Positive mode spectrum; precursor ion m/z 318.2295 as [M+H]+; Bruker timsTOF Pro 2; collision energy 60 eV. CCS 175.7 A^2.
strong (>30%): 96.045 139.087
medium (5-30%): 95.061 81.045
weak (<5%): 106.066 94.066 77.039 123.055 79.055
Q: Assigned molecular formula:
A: C17H27N5O
Q: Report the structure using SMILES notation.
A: o1nc(CN(C)CC2CCCN(C)C2c2cnn(C)c2)cc1C
